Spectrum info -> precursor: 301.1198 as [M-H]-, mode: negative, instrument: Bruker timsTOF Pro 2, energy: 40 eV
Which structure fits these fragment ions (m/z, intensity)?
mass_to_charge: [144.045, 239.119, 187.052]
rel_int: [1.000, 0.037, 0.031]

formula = C16H18N2O4
smiles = CC(C)(CCC(=O)O)NC(=O)c1cc2ccccc2c(=O)[nH]1
